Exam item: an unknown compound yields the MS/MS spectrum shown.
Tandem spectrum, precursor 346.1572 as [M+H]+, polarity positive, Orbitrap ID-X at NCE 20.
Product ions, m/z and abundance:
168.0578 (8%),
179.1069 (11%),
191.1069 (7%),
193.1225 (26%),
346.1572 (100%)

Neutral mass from [M+H]+: 346.1572 - 1.0073 = 345.1499 Da.
We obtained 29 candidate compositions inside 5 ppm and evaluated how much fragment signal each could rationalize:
C15H21F2N3O4 -0.3 ppm, 100%
C13H24ClN7S -0.9 ppm, 100%
C20H24ClNO2 +1.1 ppm, 100%
Peak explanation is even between C20H24ClNO2 and C15H21F2N3O4. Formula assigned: C20H24ClNO2 (+1.1 ppm, RDBE 9).
Breaking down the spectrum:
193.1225 C12H17O2+, loss of C8H8ClN
191.1069 C12H15O2+, loss of C8H10ClN
179.1069 C11H15O2+, loss of C9H10ClN
168.0578 C9H11ClN+, loss of C11H14O2
Cleavage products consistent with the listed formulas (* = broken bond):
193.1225 *CCc1cc(OC)c(OC)cc1C(*)C
191.1069 *CCc1cc(OC)c(OC)cc1C(*)C
179.1069 *Cc1cc(OC)c(OC)cc1C(*)C
168.0578 *CN(*)CCc1ccc(Cl)cc1
Chemical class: Tetrahydroisoquinolines
The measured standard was 2-[2-(4-chlorophenyl)ethyl]-6,7-dimethoxy-1-methyl-1,2,3,4-tetrahydroisoquinoline (C20H24ClNO2), SMILES COc1cc2c(cc1OC)C(C)N(CCc1ccc(Cl)cc1)CC2.
